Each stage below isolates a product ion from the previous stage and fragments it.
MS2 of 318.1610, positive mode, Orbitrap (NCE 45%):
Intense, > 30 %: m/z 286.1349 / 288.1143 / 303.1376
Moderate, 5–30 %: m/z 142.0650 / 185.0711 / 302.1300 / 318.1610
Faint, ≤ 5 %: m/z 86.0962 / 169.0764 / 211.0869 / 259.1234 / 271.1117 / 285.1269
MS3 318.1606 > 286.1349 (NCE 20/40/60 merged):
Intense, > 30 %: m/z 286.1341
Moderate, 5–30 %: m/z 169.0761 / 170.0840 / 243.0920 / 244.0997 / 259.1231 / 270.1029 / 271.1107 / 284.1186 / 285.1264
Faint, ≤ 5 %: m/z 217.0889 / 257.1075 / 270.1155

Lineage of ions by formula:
C20H20N3O+ -(CH4O)-> C19H16N3+
Q: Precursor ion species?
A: [M+H]+
Q: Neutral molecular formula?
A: C20H19N3O
Q: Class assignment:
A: Pyrroles / Substituted pyrroles
Q: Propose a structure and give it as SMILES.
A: COc1cc(=C2C=c3ccccc3=N2)[nH]c1=Cc1[nH]c(C)cc1C
Q: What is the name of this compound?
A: Obatoclax
